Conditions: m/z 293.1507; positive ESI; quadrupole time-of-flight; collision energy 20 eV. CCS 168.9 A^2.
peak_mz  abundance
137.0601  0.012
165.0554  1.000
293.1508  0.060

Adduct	[M+H]+
Formula	C15H20N2O4
Fragments	165.0554 C9H9O3+
Smiles	COc1ccc(C(=O)N2CCC(C(N)=O)CC2)cc1OC
